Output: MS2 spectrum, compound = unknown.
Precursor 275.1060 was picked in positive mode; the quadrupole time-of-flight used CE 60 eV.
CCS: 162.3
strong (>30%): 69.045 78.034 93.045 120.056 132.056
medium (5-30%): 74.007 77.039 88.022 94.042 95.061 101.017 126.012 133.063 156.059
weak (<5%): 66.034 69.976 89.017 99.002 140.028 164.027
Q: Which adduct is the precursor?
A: [M+H]+
Q: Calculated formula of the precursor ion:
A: C12H15N6S+
Q: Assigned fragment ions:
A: 156.059 C6H10N3S+; 140.028 C5H6N3S+; 133.063 C7H7N3+; 132.056 C7H6N3+; 126.012 C4H4N3S+; 120.056 C6H6N3+; 101.017 C3H5N2S+; 99.002 C3H3N2S+
Q: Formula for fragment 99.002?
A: C3H3N2S+
Q: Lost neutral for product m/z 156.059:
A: C6H5N3
Q: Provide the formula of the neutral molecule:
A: C12H14N6S
Q: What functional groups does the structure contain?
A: aniline nitrogen, pyridine
Q: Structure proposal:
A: c12ccccn1c(CN(C)c1nc(CC)ns1)nn2
